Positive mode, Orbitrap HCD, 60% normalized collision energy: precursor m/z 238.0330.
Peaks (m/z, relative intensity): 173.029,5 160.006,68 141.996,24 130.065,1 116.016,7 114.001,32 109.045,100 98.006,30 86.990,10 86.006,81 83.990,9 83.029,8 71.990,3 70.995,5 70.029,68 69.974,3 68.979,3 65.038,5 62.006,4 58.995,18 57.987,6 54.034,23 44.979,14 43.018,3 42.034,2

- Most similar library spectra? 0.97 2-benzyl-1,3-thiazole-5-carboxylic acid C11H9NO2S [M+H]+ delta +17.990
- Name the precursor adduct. [M+H]+
- Deduce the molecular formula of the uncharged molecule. C11H8FNO2S
- Substructure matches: carboxylic acid; benzene ring; thiazole; aryl fluoride
- Elucidated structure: Fc1ccccc1Cc1ncc(C(=O)O)s1
